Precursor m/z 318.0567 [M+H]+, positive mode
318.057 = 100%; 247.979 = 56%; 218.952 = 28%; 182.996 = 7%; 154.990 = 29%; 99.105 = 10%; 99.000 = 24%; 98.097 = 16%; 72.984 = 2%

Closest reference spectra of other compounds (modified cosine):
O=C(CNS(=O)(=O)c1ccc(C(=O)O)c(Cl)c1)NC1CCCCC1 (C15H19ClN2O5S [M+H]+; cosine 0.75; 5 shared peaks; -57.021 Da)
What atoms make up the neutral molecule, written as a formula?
C13H16ClNO4S
Exercise: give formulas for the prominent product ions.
247.979 C8H7ClNO4S+, 218.952 C7H4ClO4S+, 154.990 C7H4ClO2+, 99.105 C6H13N+, 98.097 C6H12N+
Please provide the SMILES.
CC1(C)CCN(S(=O)(=O)c2ccc(C(=O)O)c(Cl)c2)C1
Instrument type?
Bruker timsTOF Pro 2
Energy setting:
20/40/60 eV combined
CCS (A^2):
170.7
